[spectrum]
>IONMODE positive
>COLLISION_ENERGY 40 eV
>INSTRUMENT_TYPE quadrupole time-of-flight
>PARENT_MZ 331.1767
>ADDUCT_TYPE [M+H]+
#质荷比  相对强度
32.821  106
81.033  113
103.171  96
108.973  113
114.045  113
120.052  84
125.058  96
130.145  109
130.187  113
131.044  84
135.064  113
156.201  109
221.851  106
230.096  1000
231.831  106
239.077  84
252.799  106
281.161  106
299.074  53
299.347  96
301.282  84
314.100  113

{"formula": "C17H22N4O3", "rdbe": "9", "smiles": "CCN(CC(=O)NC(C)(C)C)C(=O)c1cc(-c2ccccn2)no1"}
